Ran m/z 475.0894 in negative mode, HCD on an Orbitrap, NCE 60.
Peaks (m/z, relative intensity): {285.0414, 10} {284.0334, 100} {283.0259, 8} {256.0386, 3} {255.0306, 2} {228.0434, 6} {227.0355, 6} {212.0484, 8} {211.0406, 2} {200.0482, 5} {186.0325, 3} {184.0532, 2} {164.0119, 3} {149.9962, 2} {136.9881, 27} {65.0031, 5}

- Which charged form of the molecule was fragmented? [M-H]-
- What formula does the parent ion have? C22H19O12-
- Formula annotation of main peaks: 285.0414 C15H9O6-; 284.0334 C15H8O6-; 136.9881 C6HO4-
- Which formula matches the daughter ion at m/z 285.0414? C15H9O6-
- Top-ranked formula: C22H20O12
- Predicted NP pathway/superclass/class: Shikimates and Phenylpropanoids / Flavonoids / Flavones
- Which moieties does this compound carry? ester, phenol, alcohol, methoxy, glycoside, benzene ring
- 2D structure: COC(=O)C1OC(Oc2cc3oc(-c4ccc(O)cc4)cc(=O)c3c(O)c2O)C(O)C(O)C1O
- Substance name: Scutellarin methylester
